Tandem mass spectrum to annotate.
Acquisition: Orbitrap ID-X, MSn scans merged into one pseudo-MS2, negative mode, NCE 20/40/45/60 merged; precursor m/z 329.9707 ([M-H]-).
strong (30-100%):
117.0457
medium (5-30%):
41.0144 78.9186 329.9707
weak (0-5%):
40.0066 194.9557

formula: C14H10BrN3S
smiles: Brc1ccc(-c2nnc(Nc3ccccc3)s2)cc1
